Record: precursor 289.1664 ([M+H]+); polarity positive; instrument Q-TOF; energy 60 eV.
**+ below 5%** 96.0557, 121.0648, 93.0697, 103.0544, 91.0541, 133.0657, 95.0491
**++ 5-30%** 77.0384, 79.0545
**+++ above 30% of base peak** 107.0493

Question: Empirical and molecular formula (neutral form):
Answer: C15H20N4O2
Question: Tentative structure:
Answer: CC(NC(=O)C(C)(C)Cc1ccc(O)cc1)c1nc[nH]n1
